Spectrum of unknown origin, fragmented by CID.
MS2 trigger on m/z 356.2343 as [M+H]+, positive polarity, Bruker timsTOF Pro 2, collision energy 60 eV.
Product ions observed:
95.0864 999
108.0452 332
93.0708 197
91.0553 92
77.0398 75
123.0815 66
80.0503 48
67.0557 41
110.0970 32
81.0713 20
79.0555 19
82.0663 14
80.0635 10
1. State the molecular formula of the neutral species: C21H29N3O2
2. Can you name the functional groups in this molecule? amide; pyrrolidine
3. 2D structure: n1(C)cccc1C(=O)NC12CCCC1N(C(=O)C13CCCCC1C3)CC2
4. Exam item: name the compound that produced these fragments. N-(1-{bicyclo[4.1.0]heptane-1-carbonyl}-octahydrocyclopenta[b]pyrrol-3a-yl)-1-methyl-1H-pyrrole-2-carboxamide
